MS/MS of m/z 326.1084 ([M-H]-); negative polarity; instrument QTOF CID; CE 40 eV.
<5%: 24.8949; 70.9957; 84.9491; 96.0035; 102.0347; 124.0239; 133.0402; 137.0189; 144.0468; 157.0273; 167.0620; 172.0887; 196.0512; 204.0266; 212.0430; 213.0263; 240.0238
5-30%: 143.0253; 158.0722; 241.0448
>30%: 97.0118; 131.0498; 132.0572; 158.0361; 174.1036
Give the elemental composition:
C16H17N5OS
In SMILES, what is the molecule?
Cc1ccsc1C(=O)Nc1ccccc1-c1nnnn1C(C)C
